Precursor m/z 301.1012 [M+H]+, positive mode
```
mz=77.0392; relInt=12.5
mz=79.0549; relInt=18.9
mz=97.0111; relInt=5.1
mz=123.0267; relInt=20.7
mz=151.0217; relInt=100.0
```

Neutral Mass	300.0932
Candidate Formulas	C16H13F5 (+0.6 ppm), C16H16N2O2S (+2.2 ppm), C14H18FO4P (+4.2 ppm), C10H19Cl2FN4O (+6.4 ppm); 48 CHNOPSFCl formulas within 10 ppm
Formula	C16H16N2O2S
Precursor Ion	C16H17N2O2S+
Fragments	151.0217 C8H7OS+, 123.0267 C7H7S+, 97.0111 C5H5S+, 79.0549 C6H7+, 77.0392 C6H5+
Diagnostic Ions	77.0392 = phenyl
Rdbe	10
Groups	amide, benzene ring, thiophene
Smiles	CNC(=O)c1cccc(NC(=O)c2cc3c(s2)CCC3)c1
Instrument	Bruker timsTOF Pro 2
Collision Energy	60 eV
Ccs	177.5
